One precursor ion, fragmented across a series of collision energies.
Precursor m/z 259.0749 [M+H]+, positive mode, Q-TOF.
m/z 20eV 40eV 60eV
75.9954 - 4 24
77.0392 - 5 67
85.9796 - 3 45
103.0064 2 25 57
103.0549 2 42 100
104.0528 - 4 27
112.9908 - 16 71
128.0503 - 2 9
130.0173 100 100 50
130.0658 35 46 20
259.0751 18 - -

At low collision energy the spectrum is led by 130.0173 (C4H5ClN3+); at high energy, 103.0549 (C8H7+) takes over.
Question: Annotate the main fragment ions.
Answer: 130.0658 C9H8N+; 130.0173 C4H5ClN3+; 112.9908 C4H2ClN2+; 103.0549 C8H7+; 77.0392 C6H5+
Question: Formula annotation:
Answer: C13H11ClN4
Question: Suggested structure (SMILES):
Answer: CC(Nc1ncc(Cl)cn1)c1ccc(C#N)cc1
